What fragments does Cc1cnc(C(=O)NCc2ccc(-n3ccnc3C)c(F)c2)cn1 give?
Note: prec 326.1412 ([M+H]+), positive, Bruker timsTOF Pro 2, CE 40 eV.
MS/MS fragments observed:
# tall (over 30%)
232.089 [C12H11FN3O+]
# medium (5 to 30%)
326.142 [C17H17FN5O+], 190.091 [C11H11FN2+], 148.056
